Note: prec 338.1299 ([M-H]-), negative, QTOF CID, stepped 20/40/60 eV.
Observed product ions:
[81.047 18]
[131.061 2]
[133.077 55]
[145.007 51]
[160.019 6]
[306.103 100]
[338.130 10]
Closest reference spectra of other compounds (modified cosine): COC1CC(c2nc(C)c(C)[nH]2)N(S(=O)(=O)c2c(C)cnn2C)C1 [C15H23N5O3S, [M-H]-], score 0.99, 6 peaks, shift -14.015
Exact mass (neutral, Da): 339.1365
Formula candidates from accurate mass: C14H21N5O3S (+2.0 ppm), C11H19F6N3O2 (-2.9 ppm), C12H23FN3O5P (+3.7 ppm), C13H24Cl2FN5 (-6.2 ppm); 51 CHNOPSFCl formulas within 10 ppm
Candidate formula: C14H21N5O3S
Precursor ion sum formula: C14H20N5O3S-
Neutral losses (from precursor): CH4O (methanol) to 306.103
Which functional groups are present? methoxy; sulfonamide; pyrrolidine; imidazole; pyrazole
What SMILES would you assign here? COC1CC(c2nc(C)c(C)[nH]2)N(S(=O)(=O)c2ccnn2C)C1
